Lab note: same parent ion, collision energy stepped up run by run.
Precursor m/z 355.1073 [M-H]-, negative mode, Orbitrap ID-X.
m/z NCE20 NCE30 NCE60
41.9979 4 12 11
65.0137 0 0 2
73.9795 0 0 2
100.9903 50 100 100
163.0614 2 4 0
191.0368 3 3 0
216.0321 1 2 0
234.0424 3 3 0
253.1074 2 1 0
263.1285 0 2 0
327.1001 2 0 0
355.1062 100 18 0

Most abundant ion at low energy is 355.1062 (C17H16ClN6O-); at high energy it is 100.9903 (C3H2ClN2-).
{"fragments": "100.9903 C3H2ClN2-; 41.9979 CNO-", "formula": "C17H17ClN6O", "smiles": "Cc1nn(C)cc1C=NNC(=O)c1ccc(Cn2cc(Cl)cn2)cc1"}
